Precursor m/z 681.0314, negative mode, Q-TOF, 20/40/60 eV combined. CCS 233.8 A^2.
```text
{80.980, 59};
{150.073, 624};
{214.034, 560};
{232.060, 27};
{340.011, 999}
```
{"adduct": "[2M-H]-", "neutral_mass": "341.0192", "formula": "C14H12FNO4S2", "precursor_ion": "C28H23F2N2O8S4-", "fragments": "340.011 C14H11FNO4S2-, 214.034 C9H9FNO2S-, 150.073 C9H9FN-, 80.980 C4HS-", "smiles": "O=C(O)c1csc(S(=O)(=O)N2CCCc3ccc(F)cc32)c1"}
